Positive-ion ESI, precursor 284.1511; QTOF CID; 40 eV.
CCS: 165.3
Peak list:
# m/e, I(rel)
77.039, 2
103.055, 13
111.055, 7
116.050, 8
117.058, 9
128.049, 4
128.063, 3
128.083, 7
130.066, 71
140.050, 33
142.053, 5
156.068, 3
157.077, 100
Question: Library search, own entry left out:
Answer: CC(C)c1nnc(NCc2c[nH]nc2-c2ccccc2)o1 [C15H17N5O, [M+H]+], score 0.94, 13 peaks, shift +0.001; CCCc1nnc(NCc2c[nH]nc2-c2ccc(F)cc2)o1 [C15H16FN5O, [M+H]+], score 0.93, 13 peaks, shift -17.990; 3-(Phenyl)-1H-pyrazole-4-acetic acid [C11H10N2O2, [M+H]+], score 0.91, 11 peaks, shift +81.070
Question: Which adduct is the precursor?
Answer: [M+H]+
Question: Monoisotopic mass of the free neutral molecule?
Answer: 283.1433
Question: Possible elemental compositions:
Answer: C7H19ClFN9 (+0.8 ppm), C15H17N5O (+1.8 ppm), C12H23F2NO2S (+7.3 ppm), C10H23FN3O3P (-8.1 ppm); 16 CHNOPSFCl formulas within 10 ppm
Question: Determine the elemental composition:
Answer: C15H17N5O
Question: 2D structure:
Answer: CCCc1nnc(NCc2c[nH]nc2-c2ccccc2)o1
